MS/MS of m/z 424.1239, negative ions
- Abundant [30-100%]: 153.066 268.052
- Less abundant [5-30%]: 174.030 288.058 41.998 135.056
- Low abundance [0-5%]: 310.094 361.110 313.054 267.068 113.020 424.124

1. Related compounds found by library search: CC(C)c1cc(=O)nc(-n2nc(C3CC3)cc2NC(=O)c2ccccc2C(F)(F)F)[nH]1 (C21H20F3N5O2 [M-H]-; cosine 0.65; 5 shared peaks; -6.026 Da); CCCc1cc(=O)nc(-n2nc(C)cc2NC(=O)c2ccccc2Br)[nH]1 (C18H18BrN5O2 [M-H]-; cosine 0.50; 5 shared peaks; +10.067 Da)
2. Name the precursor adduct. [M-H]-
3. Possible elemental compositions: C14H30Cl2FN3O4S (-1.5 ppm), C21H17F2N5O3 (+2.9 ppm), C13H28Cl2F2N5O2P (-3.3 ppm); 101 CHNOPSFCl formulas within 5 ppm
4. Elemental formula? C21H17F2N5O3
5. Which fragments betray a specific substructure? 41.998 = cyanate
6. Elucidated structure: CC(C)c1cc(=O)nc(-n2nc(-c3ccco3)cc2NC(=O)c2ccc(F)cc2F)[nH]1
7. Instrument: Orbitrap ID-X
8. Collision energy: NCE 45
